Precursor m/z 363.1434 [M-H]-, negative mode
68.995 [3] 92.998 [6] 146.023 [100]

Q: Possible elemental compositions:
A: C16H24N6S2 (+0.8 ppm), C18H19F3N4O (-1.2 ppm), C15H21ClN8O (-5.5 ppm); 82 CHNOPSFCl formulas within 10 ppm
Q: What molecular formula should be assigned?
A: C18H19F3N4O
Q: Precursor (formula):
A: C18H18F3N4O-
Q: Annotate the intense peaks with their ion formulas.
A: 146.023 C6H3F3N-
Q: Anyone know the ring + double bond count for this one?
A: 10
Q: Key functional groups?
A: amide; tertiary amine; pyridine; piperidine; trifluoromethyl
Q: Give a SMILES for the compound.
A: O=C(NC1CCN(Cc2ccncc2)CC1)c1cccnc1C(F)(F)F
Q: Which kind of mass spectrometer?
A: Bruker timsTOF Pro 2
Q: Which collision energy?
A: 60 eV
Q: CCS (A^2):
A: 187.6
